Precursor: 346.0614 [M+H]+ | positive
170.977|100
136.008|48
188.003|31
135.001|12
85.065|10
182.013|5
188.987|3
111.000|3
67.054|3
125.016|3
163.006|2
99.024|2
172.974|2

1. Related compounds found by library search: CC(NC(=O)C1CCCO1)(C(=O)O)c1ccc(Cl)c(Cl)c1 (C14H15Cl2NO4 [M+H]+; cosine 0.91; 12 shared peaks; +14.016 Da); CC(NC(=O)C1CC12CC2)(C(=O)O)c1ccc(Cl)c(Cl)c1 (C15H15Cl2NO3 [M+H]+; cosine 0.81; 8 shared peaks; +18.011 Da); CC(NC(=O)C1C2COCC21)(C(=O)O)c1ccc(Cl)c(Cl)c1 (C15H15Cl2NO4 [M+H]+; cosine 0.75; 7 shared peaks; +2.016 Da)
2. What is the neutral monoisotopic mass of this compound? 345.0535
3. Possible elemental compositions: C8H17Cl2N7O2S (-0.1 ppm), C15H17Cl2NO4 (+1.9 ppm), C9H9ClF5N7 (+3.8 ppm), C15H12N3O5P (+7.7 ppm); 107 CHNOPSFCl formulas within 10 ppm
4. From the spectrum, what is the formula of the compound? C15H17Cl2NO4
5. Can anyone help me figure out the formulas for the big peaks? 188.003 C8H8Cl2N+, 170.977 C8H5Cl2+, 136.008 C8H5Cl+, 135.001 C8H4Cl+, 85.065 C5H9O+
6. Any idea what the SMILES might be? CC(NC(=O)C1CCCOC1)(C(=O)O)c1ccc(Cl)c(Cl)c1
7. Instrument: Bruker timsTOF Pro 2
8. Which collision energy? 60 eV
9. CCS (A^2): 176.3
